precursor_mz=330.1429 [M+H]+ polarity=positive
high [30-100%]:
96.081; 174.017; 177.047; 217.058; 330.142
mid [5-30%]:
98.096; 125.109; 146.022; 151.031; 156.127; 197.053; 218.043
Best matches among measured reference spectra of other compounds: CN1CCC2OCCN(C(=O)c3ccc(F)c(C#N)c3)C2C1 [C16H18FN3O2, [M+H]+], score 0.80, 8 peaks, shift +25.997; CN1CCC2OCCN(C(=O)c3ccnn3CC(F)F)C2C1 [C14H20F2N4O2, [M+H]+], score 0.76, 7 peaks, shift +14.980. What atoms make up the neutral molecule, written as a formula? C15H18F3N3O2. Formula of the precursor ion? C15H19F3N3O2+. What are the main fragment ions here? 174.017 C7H3F3NO+; 156.127 C8H16N2O+; 146.022 C6H3F3N+; 98.096 C6H12N+; 96.081 C6H10N+. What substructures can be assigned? amide; tertiary amine; pyridine; piperidine; morpholine; trifluoromethyl. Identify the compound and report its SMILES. CN1CCC2OCCN(C(=O)c3cccnc3C(F)(F)F)C2C1. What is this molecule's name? 3-{6-methyl-octahydro-2H-pyrido[4,3-b][1,4]oxazine-4-carbonyl}-2-(trifluoromethyl)pyridine. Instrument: Bruker timsTOF Pro 2. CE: 40 eV. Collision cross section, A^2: 189.1.
